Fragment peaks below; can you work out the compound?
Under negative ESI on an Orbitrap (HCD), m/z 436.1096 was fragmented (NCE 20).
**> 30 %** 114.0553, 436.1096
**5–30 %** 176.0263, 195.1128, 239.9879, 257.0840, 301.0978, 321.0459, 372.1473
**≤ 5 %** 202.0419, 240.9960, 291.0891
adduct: [M-H]-
neutral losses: O2S (sulfur dioxide) to 372.1473
formula: C20H24ClN3O4S
smiles: CC1=C(c2cccc(Cl)c2)S(=O)(=O)N=C1N1CCC(NC(=O)C2CCCO2)CC1
name: N-{1-[5-(3-CHLOROPHENYL)-4-METHYL-1,1-DIOXIDO-3-ISOTHIAZOLYL]-4-PIPERIDINYL}TETRAHYDRO-2-FURANCARBOXAMIDE
